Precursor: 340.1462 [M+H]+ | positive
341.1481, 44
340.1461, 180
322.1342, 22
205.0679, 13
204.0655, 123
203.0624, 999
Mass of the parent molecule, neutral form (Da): 339.1383. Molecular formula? C19H18FN3O2. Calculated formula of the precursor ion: C19H19FN3O2+. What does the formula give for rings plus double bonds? 12. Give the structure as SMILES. CCOc1ccc(NC(=O)c2cc(C)n(-c3ccc(F)cc3)n2)cc1. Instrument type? Bruker timsTOF Pro 2. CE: 20 eV. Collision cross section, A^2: 187.9.
